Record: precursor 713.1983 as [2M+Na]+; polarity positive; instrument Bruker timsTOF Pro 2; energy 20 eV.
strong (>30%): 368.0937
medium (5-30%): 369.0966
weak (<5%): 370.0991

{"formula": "C16H13F2N5O2"}
